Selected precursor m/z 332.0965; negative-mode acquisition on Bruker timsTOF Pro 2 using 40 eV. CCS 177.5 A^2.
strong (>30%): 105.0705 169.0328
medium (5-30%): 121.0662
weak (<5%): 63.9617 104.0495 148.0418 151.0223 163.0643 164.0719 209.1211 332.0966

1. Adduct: [M-H]-
2. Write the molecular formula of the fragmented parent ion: C17H18NO4S-
3. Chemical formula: C17H19NO4S
4. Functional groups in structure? ester; methoxy; aniline nitrogen; sulfonamide; benzene ring
5. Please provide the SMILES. COC(=O)c1ccc(C)c(NS(=O)(=O)c2ccc(C)cc2C)c1
